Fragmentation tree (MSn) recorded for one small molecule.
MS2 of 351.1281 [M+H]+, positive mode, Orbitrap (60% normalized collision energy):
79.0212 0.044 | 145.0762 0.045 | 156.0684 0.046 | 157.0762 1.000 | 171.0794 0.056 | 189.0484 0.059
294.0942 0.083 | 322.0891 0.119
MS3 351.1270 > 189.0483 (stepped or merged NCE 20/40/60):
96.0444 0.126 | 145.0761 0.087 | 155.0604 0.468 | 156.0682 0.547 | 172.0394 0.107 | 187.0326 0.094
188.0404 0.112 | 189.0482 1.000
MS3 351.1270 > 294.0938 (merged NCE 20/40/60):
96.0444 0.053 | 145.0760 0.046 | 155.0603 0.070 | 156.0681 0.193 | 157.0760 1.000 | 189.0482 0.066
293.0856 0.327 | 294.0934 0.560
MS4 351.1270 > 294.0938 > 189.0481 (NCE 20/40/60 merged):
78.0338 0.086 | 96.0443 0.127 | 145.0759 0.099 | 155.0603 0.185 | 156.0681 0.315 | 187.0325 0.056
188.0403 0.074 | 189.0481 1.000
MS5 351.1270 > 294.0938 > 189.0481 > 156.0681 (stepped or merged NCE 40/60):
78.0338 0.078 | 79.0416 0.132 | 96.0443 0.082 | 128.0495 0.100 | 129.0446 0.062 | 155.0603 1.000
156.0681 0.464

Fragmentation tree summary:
C19H19N4OS+ -(C9H10N2O)-> C10H9N2S+
{"formula": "C19H18N4OS", "class": "Imidazopyridines", "smiles": "CCOc1ccc(Nc2nc(-c3c(C)nc4ccccn34)cs2)cc1"}
